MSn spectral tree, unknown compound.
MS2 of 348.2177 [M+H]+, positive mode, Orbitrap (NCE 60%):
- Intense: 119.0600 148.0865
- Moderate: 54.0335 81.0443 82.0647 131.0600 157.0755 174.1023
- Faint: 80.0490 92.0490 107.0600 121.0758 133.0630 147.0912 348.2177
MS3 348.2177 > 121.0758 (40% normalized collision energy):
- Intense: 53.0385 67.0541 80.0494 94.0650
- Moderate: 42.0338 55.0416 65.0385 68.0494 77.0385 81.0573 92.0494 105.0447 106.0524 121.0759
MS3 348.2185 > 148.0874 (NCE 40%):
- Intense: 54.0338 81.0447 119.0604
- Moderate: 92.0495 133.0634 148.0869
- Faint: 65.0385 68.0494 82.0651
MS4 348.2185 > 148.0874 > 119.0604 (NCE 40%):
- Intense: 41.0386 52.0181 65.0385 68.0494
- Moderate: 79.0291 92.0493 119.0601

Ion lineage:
C21H26N5+ -(C14H17N3)-> C7H9N2+
C21H26N5+ -(C13H16N2)-> C8H10N3+ -(CH3N)-> C7H7N2+
FORMULA	C21H25N5
SMILES	c1(C2CC2)nccc(N2CC(n3c(C(C)(C)C)nc4ccccc43)C2)n1
